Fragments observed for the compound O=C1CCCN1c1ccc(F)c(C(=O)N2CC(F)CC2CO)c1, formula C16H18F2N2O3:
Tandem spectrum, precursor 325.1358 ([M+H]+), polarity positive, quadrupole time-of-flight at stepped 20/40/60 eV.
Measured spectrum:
tall, 30-100% | 206.062, 325.136 [C16H19F2N2O3+]
medium, 5-30% | 178.067 [C10H9FNO+], 102.072 [C5H9FN+], 150.035 [C8H5FNO+], 122.040 [C7H5FN+], 307.126 [C16H17F2N2O2+]
short, 0-5% | 135.049, 130.066 [C9H8N+], 109.045 [C7H6F+], 150.071 [C9H9FN+], 83.030, 103.055
CCS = 173.1
